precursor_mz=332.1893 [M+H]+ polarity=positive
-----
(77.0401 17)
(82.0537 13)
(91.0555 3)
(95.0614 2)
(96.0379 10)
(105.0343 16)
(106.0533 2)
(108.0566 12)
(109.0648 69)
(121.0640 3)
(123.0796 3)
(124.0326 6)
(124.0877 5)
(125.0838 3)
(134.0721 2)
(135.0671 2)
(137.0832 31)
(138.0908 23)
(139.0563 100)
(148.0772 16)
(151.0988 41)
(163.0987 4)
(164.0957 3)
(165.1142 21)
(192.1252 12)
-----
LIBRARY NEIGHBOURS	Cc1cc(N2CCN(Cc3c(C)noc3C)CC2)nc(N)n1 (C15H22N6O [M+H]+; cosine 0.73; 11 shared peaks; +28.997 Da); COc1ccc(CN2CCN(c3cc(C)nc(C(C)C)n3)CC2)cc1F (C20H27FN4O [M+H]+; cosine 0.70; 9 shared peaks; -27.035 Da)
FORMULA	C17H22FN5O
FRAGMENTS	148.0772 C9H10NO+, 139.0563 C8H8FO+, 109.0648 C7H9O+, 105.0343 C7H5O+, 82.0537 C4H6N2+
DIAGNOSTIC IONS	121.0640 = methoxybenzyl
SMILES	COc1ccc(CN2CCN(c3cc(C)nc(N)n3)CC2)cc1F
INSTRUMENT	Bruker timsTOF Pro 2
COLLISION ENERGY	60 eV
CCS	189.2
